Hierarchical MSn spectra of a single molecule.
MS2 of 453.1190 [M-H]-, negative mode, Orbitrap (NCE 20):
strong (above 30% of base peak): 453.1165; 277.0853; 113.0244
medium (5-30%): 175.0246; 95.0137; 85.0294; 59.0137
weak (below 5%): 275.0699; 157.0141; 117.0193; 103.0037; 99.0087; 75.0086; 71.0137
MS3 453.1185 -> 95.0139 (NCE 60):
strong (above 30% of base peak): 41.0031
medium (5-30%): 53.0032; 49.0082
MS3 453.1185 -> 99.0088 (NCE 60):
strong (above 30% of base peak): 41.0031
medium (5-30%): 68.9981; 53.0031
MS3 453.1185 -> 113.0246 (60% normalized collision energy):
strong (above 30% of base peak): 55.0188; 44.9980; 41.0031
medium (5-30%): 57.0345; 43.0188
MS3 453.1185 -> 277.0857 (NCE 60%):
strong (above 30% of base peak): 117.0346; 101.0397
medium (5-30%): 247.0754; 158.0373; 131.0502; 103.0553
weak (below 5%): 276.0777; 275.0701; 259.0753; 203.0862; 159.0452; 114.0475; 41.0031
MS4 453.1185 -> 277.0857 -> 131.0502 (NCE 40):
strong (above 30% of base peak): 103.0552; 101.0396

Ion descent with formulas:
C24H21O9- -(C19H18O7)-> C5H3O2-
C24H21O9- -(C20H18O6)-> C4H3O3-
C24H21O9- -(C19H16O6)-> C5H5O3-
C24H21O9- -(C6H8O6)-> C18H13O3-
formula	C24H22O9
class	Terphenyls
smiles	C1(Oc2c(-c3ccccc3)cc(O)c(-c3ccccc3)c2O)OC(C(=O)O)C(O)C(O)C1O
name	Echoside C
